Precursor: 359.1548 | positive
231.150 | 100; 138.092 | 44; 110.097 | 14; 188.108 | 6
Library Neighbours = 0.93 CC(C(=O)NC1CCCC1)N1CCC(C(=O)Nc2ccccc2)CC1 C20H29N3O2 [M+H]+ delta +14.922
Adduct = [M+H]+
Neutral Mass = 358.1463
Candidate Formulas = C13H26O11 (0.0 ppm), C18H28ClO3P (+3.0 ppm), C18H22N4O2S (+3.3 ppm), C17H24ClFN2O3 (+4.4 ppm), C15H26ClF3N2S (+5.0 ppm); 75 CHNOPSFCl formulas within 10 ppm
Formula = C18H22N4O2S
Smiles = CC(C(=O)Nc1nccs1)N1CCC(C(=O)Nc2ccccc2)CC1
Name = N-phenyl-1-{1-[(1,3-thiazol-2-yl)carbamoyl]ethyl}piperidine-4-carboxamide
Instrument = Bruker timsTOF Pro 2
Collision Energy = 40 eV
Ccs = 185.4
